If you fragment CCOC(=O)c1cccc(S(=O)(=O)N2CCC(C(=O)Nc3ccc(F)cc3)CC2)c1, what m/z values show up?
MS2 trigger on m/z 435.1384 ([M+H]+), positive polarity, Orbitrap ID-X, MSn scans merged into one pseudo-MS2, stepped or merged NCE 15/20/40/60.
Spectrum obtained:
strong (>30%): 121.028 [C7H5O2+] 296.095 [C14H18NO4S+] 242.048 [C10H12NO4S+] 324.090 [C15H18NO5S+] 167.070 177.066
medium (5-30%): 82.065 [C5H8N+] 65.039 [C5H5+] 213.022 [C9H9O4S+] 103.018 [C7H3O+] 111.044 95.049 [C6H7O+] 93.033 [C6H5O+] 75.023 [C6H3+] 435.138 [C21H24FN2O5S+] 139.075
